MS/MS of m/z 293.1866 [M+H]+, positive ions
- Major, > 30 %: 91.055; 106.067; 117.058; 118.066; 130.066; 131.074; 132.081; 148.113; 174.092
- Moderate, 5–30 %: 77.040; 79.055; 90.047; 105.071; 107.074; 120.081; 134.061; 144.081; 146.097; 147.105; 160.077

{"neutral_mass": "292.1787", "formula": "C16H24N2O3", "fragments": "132.081 C9H10N+; 131.074 C9H9N+; 130.066 C9H8N+; 118.066 C8H8N+; 106.067 C7H8N+", "groups": "ester, amide, methoxy, aniline nitrogen, benzene ring", "name": "methyl 2-({3-methyl-4-[(propan-2-yl)carbamoyl]phenyl}amino)butanoate", "smiles": "CCC(Nc1ccc(C(=O)NC(C)C)c(C)c1)C(=O)OC", "instrument": "Bruker timsTOF Pro 2", "collision_energy": "60 eV", "ccs": "177.2"}
